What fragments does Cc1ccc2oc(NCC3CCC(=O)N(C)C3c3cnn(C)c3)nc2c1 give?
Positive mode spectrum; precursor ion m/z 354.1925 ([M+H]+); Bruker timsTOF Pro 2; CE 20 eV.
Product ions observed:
133.0770 0.11, 161.0715 0.23, 175.0878 0.05, 194.1294 0.63, 206.1294 1.00, 323.1492 0.02, 354.1927 0.52
